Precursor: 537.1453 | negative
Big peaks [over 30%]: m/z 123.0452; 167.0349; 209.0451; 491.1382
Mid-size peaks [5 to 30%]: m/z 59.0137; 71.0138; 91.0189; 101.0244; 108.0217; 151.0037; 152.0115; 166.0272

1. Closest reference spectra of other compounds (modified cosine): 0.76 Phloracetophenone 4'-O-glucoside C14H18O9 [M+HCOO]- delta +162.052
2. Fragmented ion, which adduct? [M+HCOO]-
3. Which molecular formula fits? C20H28O14
4. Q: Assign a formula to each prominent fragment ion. 491.1382 C20H27O14-; 209.0451 C10H9O5-; 167.0349 C8H7O4-; 152.0115 C7H4O4-; 123.0452 C7H7O2-; 108.0217 C6H4O2-; 71.0138 C3H3O2-; 59.0137 C2H3O2-
5. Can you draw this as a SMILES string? COc1cc(C(=O)OCC2OC(OC3(CO)OC(CO)C(O)C3O)C(O)C(O)C2O)ccc1O
6. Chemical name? 6-O-Vanilloylsucrose
7. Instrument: Orbitrap ID-X
8. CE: merged NCE 15/20/60
